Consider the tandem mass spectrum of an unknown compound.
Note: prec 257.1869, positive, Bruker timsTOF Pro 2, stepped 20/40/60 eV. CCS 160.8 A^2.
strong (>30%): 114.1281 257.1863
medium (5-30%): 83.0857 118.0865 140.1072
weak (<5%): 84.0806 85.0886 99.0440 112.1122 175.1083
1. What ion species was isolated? [M+H]+
2. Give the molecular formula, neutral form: C13H24N2O3
3. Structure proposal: CC(N(C)C(=O)NCC1COCCO1)C1(C)CC1
